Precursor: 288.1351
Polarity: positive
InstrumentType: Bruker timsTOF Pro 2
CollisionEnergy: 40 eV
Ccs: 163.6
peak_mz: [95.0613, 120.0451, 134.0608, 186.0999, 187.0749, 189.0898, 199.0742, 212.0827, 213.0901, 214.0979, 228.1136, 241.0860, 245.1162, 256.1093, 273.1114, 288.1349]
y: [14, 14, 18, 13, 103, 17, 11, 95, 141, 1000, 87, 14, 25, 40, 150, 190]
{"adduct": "[M+H]+", "formula": "C15H17N3O3", "smiles": "COC(=O)C1CCc2nnc(-c3ccccc3OC)n2C1"}
